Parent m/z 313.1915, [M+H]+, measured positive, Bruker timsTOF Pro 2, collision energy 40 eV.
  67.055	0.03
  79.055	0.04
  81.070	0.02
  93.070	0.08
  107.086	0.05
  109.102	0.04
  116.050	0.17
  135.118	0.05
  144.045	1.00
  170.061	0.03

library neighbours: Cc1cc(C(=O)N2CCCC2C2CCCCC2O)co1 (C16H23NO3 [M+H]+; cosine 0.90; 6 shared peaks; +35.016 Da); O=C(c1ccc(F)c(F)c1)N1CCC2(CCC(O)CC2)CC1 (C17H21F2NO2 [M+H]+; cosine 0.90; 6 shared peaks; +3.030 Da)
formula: C19H24N2O2
precursor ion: C19H25N2O2+
smiles: O=C(NC1CCOC2(CCCCC2)C1)c1cccc2cc[nH]c12
